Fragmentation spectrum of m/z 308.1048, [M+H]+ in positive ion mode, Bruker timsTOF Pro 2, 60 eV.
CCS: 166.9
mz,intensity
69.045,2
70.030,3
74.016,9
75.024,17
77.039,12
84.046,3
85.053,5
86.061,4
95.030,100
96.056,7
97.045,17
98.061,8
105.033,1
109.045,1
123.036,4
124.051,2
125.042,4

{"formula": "C14H14FN3O4", "precursor_ion": "C14H15FN3O4+", "smiles": "O=C(COc1ccc(F)cc1)N1CCOC(c2ncon2)C1"}
